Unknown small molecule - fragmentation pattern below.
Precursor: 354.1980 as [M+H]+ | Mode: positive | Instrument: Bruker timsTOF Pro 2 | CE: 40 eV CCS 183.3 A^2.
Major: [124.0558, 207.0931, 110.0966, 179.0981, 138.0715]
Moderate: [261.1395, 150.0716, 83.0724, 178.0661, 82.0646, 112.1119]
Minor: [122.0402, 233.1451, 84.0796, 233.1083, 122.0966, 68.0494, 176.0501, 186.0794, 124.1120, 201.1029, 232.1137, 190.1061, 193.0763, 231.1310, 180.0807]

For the [M+H]+ case the neutral comes to 354.1980 - 1.0073 = 353.1907 Da.
Tolerance 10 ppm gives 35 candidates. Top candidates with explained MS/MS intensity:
C21H24FN3O +1.1 ppm, 95%
C18H25F2N3O2 -2.2 ppm, 89%
C19H29FNO2P -3.6 ppm, 76%
C14H21F2N9 +5.5 ppm, 64%
C18H28FN3OS -8.5 ppm, 89%
Chosen: C21H24FN3O. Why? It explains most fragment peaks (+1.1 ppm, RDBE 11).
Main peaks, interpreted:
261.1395 C15H18FN2O+, loss of C6H7N
207.0931 C11H12FN2O+, loss of C10H13N
179.0981 C10H12FN2+, loss of C11H13NO
178.0661 C10H9FNO+, loss of C11H16N2
150.0716 C9H9FN+, loss of C12H16N2O
138.0715 C8H9FN+, loss of C13H16N2O
124.0558 C7H7FN+, loss of C14H18N2O
110.0966 C7H12N+, loss of C14H13FN2O
83.0724 C5H9N+, loss of C16H16FN2O
The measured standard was 1-(2-fluorophenyl)-3-[4-(phenylamino)piperidin-1-yl]pyrrolidin-2-one (C21H24FN3O), SMILES c1ccc(N2CCC(N3CCC(Nc4ccccc4)CC3)C2=O)c(F)c1.
